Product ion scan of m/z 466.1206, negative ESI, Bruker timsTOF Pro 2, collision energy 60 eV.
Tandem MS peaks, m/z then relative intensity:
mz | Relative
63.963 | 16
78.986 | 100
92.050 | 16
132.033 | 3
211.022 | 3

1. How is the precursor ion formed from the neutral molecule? [M+HCOO]-
2. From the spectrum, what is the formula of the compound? C20H24ClN3O3S
3. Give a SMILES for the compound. N(Cc1ncccc1S(C)(=O)=O)C(=O)N1CCC(C)(c2ccc(Cl)cc2)CC1
